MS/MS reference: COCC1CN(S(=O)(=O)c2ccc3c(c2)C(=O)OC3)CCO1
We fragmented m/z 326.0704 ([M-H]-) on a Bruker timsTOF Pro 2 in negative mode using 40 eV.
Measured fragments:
mz,intensity,formula
195.984,428,
194.050,686,C6H12NO4S-
167.989,999,C7H4O3S-
148.016,286,
139.994,318,C6H4O2S-
132.022,468,C8H4O2-
120.022,209,C7H4O2-
104.027,530,C7H4O-
92.027,77,C6H4O-
64.970,57,HO2S-
